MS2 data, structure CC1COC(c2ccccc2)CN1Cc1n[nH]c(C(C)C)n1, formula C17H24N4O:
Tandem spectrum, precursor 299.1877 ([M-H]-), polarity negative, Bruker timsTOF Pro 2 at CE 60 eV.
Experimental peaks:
strong (>30%): 123.0797 [C8H11O-] 108.0563 [C5H6N3-]
medium (5-30%): 80.0506 [C5H6N-] 118.0661 [C8H8N-] 116.0490 [C8H6N-]
weak (<5%): 124.0872 [C6H10N3-] 210.1025 [C13H12N3-] 135.0672 [C6H7N4-] 77.0406 [C6H5-] 146.0960 [C10H12N-] 163.0975 [C8H11N4-]
CCS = 178.9
